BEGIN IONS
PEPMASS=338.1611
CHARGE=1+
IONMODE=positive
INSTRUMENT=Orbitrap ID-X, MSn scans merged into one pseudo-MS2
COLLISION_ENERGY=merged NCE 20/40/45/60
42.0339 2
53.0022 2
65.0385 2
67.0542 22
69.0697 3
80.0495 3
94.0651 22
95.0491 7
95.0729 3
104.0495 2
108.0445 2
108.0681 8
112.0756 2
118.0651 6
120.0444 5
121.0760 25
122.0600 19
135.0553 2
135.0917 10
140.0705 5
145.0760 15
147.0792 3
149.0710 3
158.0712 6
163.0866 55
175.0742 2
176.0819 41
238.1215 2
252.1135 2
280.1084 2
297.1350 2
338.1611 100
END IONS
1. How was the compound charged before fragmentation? [M+H]+
2. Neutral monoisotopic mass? 337.1539
3. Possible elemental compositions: C18H19N5O2 (-0.2 ppm), C10H20F5N5O2 (+0.3 ppm), C10H23N7O4S (+1.8 ppm), C12H25Cl2N7 (-3.0 ppm), C17H23NO6 (+3.8 ppm); 18 CHNOPSFCl formulas within 5 ppm
4. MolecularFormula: C18H19N5O2
5. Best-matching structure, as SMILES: Cc1ncc(C(=O)Oc2ccc(-c3ncn(C)n3)cc2)c(C(C)C)n1
